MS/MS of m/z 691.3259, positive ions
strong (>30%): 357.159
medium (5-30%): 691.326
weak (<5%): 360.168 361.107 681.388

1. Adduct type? [2M+Na]+
2. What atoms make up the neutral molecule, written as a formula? C18H23FN2O3
3. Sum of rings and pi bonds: 8
4. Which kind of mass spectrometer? Bruker timsTOF Pro 2
5. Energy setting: 20/40/60 eV combined
6. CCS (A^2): 241.9
